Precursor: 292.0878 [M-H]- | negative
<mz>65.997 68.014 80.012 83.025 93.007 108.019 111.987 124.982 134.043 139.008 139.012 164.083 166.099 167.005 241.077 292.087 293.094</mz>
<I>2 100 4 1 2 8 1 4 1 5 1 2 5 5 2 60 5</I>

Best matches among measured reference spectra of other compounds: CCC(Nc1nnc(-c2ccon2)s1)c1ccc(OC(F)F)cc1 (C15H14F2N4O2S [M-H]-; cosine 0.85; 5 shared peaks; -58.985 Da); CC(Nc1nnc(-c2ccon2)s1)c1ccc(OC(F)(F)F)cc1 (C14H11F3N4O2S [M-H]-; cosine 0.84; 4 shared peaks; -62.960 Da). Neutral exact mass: 293.0946. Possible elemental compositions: C12H12F5N3 (-0.2 ppm), C12H15N5O2S (+1.5 ppm), C9H14ClF2N7 (-5.6 ppm), C11H20Cl2F3N (+8.8 ppm), C8H17F2NO8 (+9.7 ppm); 35 CHNOPSFCl formulas within 10 ppm. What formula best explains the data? C12H15N5O2S. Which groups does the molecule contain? lactam. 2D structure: CC(C)N1CC(Nc2nnc(-c3ccon3)s2)CC1=O. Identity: 4-{[5-(1,2-oxazol-3-yl)-1,3,4-thiadiazol-2-yl]amino}-1-(propan-2-yl)pyrrolidin-2-one. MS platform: Bruker timsTOF Pro 2. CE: stepped 20/40/60 eV. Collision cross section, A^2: 171.6.
